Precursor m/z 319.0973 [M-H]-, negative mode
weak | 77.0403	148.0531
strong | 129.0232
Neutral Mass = 320.1040
Candidate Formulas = C15H17ClN4O2 (+1.8 ppm), C11H22ClFO7 (+2.4 ppm), C8H11F3N10O (-7.4 ppm), C9H22Cl2N4O4 (+8.6 ppm), C16H20N2OS2 (+9.0 ppm); 69 CHNOPSFCl formulas within 10 ppm
Formula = C15H17ClN4O2
Rdbe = 9
Groups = amide, benzene ring, pyrazole, aryl chloride
Smiles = Cc1nn(CC(=O)NC(C(N)=O)c2ccccc2)c(C)c1Cl
Instrument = Bruker timsTOF Pro 2
Collision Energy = 60 eV
Ccs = 175.6
